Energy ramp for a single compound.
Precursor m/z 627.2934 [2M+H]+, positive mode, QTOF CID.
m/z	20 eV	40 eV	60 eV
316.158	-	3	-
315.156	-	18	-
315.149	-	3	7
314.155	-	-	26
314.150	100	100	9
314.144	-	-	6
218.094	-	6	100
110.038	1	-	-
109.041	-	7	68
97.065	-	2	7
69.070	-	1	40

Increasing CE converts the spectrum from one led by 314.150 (C17H20N3O3+) to one led by 218.094 (C11H12N3O2+).
Which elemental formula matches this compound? C17H19N3O3. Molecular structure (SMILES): C1CCC(C(=O)Oc2ccc(NC(=O)c3cnn(C)c3)cc2)C1.
